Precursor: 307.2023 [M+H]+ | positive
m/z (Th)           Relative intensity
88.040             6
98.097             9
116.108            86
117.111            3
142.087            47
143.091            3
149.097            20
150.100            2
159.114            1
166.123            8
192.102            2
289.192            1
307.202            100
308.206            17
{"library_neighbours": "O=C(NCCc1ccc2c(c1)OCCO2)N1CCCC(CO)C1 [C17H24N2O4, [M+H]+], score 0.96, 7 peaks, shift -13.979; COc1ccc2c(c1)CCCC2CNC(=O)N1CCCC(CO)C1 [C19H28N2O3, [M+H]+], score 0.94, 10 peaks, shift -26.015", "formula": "C17H26N2O3", "fragments": "149.097 C10H13O+, 142.087 C7H12NO2+, 116.108 C6H14NO+", "smiles": "Cc1cc(CCNC(=O)N2CCCC(CO)C2)cc(C)c1O", "name": "N-[2-(4-hydroxy-3,5-dimethylphenyl)ethyl]-3-(hydroxymethyl)piperidine-1-carboxamide", "instrument": "Bruker timsTOF Pro 2", "collision_energy": "20 eV", "ccs": "169.0"}
